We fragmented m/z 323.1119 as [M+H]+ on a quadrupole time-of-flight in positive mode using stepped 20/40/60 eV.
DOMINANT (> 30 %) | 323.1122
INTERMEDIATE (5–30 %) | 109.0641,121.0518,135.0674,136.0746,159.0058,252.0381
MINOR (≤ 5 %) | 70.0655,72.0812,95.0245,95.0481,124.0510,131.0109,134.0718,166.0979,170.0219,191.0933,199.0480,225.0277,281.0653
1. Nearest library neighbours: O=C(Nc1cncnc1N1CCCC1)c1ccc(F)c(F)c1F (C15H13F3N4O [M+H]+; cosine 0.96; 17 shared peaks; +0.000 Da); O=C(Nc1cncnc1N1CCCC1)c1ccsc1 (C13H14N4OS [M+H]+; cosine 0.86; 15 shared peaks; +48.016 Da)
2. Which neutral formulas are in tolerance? C10H19FN6OS2 (+0.1 ppm), C17H17ClF2N2 (-0.6 ppm), C15H13F3N4O (+1.5 ppm), C17H22O2S2 (-4.7 ppm), C14H21Cl2FN2O (+9.7 ppm); 66 CHNOPSFCl formulas within 10 ppm
3. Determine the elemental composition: C15H13F3N4O
4. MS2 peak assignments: 252.0381 C11H5F3N3O+; 159.0058 C7H2F3O+; 131.0109 C6H2F3+
5. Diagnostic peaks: 70.0655 = pyrrolinium (proline/pyrrolidine immonium)
6. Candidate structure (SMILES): O=C(Nc1cncnc1N1CCCC1)c1cc(F)c(F)cc1F
